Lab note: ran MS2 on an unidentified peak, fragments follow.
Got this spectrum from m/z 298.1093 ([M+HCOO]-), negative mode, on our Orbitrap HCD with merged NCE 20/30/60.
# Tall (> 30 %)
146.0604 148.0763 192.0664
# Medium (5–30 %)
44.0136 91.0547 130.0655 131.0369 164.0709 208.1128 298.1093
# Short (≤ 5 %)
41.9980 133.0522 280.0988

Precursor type [M+HCOO]-; M(neutral) = 298.1093 - 44.9982 = 253.1111 Da.
9 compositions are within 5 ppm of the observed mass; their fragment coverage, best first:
C7H17FN5O2P +2.8 ppm, 99%
C6H13F2N7O2 +4.8 ppm, 99%
C13H16FNO3 -1.3 ppm, 98%
C16H15NO2 +3.2 ppm, 97%
C6H16FN7OS -4.0 ppm, 93%
Rather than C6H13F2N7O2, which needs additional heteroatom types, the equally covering C16H15NO2 is selected (+3.2 ppm, RDBE 10).
Which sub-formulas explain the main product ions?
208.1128 C15H14N-, loss of C2H2O4
148.0763 C9H10NO-, loss of C8H6O3
146.0604 C9H8NO-, loss of C8H8O3
131.0369 C8H5NO-, loss of C9H11O3
91.0547 C7H7-, loss of C10H9NO4
Annotation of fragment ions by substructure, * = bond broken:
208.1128 *CNC(c1ccccc1)C(*)c1ccccc1
148.0763 *C(=O)CNC(*)c1ccccc1
146.0604 *C(=O)CNC(*)c1ccccc1
Verdict: O=C1CNC(c2ccccc2)C(c2ccccc2)O1 (formula C16H15NO2).
Can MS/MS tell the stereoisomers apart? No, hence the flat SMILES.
